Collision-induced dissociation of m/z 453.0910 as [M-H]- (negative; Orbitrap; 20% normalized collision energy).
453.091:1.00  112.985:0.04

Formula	C18H22N4O6S2
Groups	amide; aniline nitrogen; sulfonamide; benzene ring; morpholine
Smiles	Cn1cc(S(=O)(=O)N2CCOCC2)cc1C(=O)NS(=O)(=O)N1CCc2ccccc21
